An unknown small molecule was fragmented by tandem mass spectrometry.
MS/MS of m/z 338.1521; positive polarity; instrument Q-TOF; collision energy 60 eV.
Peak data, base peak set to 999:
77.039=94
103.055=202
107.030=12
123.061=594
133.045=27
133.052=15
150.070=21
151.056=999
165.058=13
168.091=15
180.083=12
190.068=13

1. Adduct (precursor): [M+H]+
2. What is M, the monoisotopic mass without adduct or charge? 337.1438
3. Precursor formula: C16H21FN3O4+
4. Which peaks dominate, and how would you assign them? 151.056 C9H8FO+, 123.061 C8H8F+, 77.039 C6H5+
5. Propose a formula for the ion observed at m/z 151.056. C9H8FO+
6. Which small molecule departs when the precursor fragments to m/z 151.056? C7H13N3O3
7. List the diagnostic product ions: 77.039 = phenyl
8. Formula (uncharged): C16H20FN3O4
9. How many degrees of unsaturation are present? 8
10. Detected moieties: amide, urea, benzene ring, aryl fluoride
11. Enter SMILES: C(=O)(NCC(=O)NCCc1cc(F)cc2c1OCOC2)NC1CC1
